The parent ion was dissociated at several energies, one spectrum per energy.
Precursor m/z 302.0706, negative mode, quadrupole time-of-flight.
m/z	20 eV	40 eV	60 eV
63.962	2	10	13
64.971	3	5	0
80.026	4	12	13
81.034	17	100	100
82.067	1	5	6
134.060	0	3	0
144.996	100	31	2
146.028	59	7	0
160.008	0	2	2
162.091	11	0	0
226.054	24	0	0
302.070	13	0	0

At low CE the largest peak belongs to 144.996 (C5H5O3S-); by high CE, 81.034 (C5H5O-) is largest.
adduct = [M-H]-
fragments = 226.054 C10H12NO3S-, 146.028 C5H8NO2S-, 144.996 C5H5O3S-, 81.034 C5H5O-, 80.026 C5H4O-, 63.962 O2S-
formula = C12H17NO6S
smiles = COCC1(C(=O)O)CCCN1S(=O)(=O)c1ccc(C)o1
name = 2-(methoxymethyl)-1-[(5-methylfuran-2-yl)sulfonyl]pyrrolidine-2-carboxylic acid
